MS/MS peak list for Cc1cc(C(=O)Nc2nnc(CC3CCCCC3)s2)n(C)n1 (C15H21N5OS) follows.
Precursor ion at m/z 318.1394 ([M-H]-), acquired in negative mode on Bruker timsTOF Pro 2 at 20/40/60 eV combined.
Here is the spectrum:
strong (>30%): 163.0627 318.1403 [C15H20N5OS-]
medium (5-30%): 95.0623 [C5H7N2-]
